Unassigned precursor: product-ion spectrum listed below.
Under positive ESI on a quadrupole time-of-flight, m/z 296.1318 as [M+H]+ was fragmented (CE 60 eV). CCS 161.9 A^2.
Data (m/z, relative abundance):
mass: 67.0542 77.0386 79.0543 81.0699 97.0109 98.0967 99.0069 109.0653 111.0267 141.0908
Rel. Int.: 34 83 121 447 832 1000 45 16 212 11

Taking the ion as [M+H]+, the neutral mass is 296.1318 - 1.0073 = 295.1245 Da.
Elemental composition C15H21NO3S (+1.0 ppm, RDBE 6), picked from 22 formulas within 10 ppm.
Fragments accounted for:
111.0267 C6H7S+, loss of C9H15NO3
98.0967 C6H12N+, loss of C9H10O3S
97.0109 C5H5S+, loss of C10H17NO3
81.0699 C6H9+, loss of C9H13NO3S
79.0543 C6H7+, loss of C9H15NO3S
Here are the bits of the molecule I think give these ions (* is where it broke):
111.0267 *CCc1ccsc1
98.0967 *NC1(*)CCCCC1
97.0109 *Cc1ccsc1
81.0699 *C1(*)CCCCC1
Formula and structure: C15H21NO3S; COC(=O)C1(NC(=O)CCc2ccsc2)CCCCC1
Isomers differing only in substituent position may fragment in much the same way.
